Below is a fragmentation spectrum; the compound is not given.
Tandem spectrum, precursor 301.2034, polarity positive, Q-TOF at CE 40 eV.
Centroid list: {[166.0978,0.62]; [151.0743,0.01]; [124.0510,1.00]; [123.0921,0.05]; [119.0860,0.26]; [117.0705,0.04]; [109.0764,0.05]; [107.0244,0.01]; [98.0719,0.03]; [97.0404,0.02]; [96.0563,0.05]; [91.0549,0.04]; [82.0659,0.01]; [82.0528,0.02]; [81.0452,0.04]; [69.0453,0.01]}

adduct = [M+H]+
formula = C17H24N4O
smiles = Cc1ccccc1CCNC(=O)Nc1cn(C)nc1C(C)C
